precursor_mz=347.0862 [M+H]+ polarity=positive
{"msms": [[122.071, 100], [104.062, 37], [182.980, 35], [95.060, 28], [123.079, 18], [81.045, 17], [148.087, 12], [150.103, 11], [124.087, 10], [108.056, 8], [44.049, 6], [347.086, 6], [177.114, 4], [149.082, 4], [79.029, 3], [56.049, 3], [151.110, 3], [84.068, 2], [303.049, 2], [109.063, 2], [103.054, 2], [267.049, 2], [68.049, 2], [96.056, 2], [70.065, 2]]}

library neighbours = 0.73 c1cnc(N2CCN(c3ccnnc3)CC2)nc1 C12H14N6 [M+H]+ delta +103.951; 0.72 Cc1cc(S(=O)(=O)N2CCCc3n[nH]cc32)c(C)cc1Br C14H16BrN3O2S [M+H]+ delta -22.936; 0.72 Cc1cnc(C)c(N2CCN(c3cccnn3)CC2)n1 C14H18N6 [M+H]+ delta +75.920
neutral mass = 346.0793
formula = C16H19BrN4
fragments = 182.980 C8H8Br+, 122.071 C6H8N3+, 104.062 C8H8+
rdbe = 9
smiles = Brc1ccc(CCN2CCN(c3ccncn3)CC2)cc1
instrument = Orbitrap ID-X
collision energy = NCE 60%
